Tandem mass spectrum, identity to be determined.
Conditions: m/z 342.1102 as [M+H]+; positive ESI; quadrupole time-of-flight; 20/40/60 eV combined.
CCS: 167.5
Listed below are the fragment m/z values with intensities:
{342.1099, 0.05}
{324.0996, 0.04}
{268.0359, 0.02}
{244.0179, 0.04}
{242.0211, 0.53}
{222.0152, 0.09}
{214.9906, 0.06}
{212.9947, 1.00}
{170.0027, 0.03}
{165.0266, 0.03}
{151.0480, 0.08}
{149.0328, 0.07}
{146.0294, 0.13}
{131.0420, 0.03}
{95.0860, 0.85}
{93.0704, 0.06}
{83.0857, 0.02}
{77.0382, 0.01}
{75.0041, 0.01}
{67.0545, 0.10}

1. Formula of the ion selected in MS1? C12H19F3N3O3S+
2. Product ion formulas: 242.0211 C6H7F3N3O2S+, 212.9947 C5H4F3N2O2S+, 95.0860 C7H11+
3. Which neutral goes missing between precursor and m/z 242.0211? C6H12O
4. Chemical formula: C12H18F3N3O3S
5. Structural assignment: Cn1cc(S(=O)(=O)NCC2CCC(C)(C)O2)c(C(F)(F)F)n1
